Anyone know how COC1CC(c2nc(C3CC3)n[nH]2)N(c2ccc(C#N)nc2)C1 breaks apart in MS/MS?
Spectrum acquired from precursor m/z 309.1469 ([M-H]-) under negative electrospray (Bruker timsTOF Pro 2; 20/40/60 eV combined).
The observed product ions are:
mz:91.0302 ab:5 = C5H3N2-
mz:118.0407 ab:57 = C6H4N3-
mz:134.0723 ab:7 = C7H8N3-
mz:146.0721 ab:16 = C8H8N3-
mz:148.0880 ab:7 = C8H10N3-
mz:163.0750 ab:7
mz:178.0986 ab:29 = C9H12N3O-
mz:190.0986 ab:3 = C10H12N3O-
mz:277.1214 ab:40 = C15H13N6-
mz:294.1244 ab:4 = C15H14N6O-
mz:309.1479 ab:100 = C16H17N6O-
Collision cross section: 177.9
